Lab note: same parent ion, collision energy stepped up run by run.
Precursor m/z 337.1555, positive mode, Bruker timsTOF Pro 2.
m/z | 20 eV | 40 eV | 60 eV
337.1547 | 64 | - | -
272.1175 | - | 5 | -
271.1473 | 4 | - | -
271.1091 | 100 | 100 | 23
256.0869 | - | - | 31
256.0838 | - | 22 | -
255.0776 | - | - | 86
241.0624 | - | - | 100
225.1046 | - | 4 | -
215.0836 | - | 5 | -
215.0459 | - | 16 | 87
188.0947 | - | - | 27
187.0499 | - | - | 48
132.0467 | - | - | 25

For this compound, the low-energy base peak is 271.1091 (C15H15N2O3+) and the high-energy base peak is 241.0624 (C13H9N2O3+).
adduct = [M+H-H2O]+
fragments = 271.1091 C15H15N2O3+; 256.0838 C14H12N2O3+; 255.0776 C14H11N2O3+; 241.0624 C13H9N2O3+; 215.0459 C11H7N2O3+; 188.0947 C11H12N2O+; 187.0499 C10H7N2O2+
formula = C20H22N2O4
name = 3-[(2-tert-butyl-1,3-benzoxazol-5-yl)carbamoyl]bicyclo[2.2.1]hept-5-ene-2-carboxylic acid
smiles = CC(C)(C)c1nc2cc(NC(=O)C3C4C=CC(C4)C3C(=O)O)ccc2o1
